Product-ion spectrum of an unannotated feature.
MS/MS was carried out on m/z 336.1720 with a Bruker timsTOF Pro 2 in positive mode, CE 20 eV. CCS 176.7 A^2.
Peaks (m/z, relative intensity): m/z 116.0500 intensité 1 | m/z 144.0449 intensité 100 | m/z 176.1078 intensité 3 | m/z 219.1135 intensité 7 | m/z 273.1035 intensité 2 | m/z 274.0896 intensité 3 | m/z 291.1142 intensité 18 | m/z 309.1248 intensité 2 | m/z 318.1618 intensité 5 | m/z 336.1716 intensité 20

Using [M+H]+, the arithmetic 336.1720 - 1.0073 gives 335.1647 Da for M.
Taking C20H21N3O2 from the 34 candidates at 10 ppm (+4.0 ppm error, RDBE 12).
Explained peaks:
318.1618 C20H20N3O+, loss of water (H2O)
291.1142 C18H15N2O2+, loss of dimethylamine or ethylamine (C2H7N)
219.1135 C12H15N2O2+, loss of C8H7N
176.1078 C11H14NO+, loss of C9H8N2O
144.0449 C9H6NO+, loss of C11H16N2O
For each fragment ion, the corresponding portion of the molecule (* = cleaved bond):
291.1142 *C(=O)c1cccc(CCNC(=O)c2ccc3cc[nH]c3c2)c1
219.1135 *C(=O)NCCc1cccc(C(=O)N(C)C)c1
176.1078 *CCc1cccc(C(=O)N(C)C)c1
144.0449 *C(=O)c1ccc2cc[nH]c2c1
ID: CN(C)C(=O)c1cccc(CCNC(=O)c2ccc3cc[nH]c3c2)c1  FORMULA: C20H21N3O2
